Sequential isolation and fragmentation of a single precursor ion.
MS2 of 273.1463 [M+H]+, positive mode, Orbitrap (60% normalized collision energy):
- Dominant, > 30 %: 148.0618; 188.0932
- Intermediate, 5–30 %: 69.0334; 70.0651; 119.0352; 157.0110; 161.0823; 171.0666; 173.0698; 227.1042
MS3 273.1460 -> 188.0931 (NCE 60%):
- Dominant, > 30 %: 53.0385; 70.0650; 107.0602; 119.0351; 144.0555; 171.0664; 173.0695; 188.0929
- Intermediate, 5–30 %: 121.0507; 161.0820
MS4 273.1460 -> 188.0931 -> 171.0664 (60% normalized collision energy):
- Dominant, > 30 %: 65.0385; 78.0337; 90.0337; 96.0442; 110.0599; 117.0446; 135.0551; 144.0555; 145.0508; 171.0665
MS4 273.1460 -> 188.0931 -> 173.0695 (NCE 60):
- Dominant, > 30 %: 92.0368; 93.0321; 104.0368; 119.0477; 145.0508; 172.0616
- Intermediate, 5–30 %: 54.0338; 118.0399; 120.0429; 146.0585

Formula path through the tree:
C13H17N6O+ -(C4H7NO)-> C9H10N5+ -(H3N)-> C9H7N4+
C13H17N6O+ -(C4H7NO)-> C9H10N5+ -(CH3)-> C8H7N5+
1. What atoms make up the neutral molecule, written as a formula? C13H16N6O
2. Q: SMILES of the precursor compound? O=C1CCCN1C1CCN(c2ncnc3nc[nH]c23)C1
